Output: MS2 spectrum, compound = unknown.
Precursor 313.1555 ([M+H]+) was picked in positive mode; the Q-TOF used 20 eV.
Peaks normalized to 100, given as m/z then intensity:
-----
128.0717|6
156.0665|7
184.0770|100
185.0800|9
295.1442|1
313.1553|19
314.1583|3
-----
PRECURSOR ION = C18H21N2O3+
FRAGMENTS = 184.0770 C12H10NO+, 156.0665 C7H10NO3+, 128.0717 C6H10NO2+
FORMULA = C18H20N2O3
GROUPS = carboxylic acid; amide; benzene ring; pyrrolidine
SMILES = Cn1c(C(=O)N2CCC(C)(C(=O)O)C2)ccc1-c1ccccc1
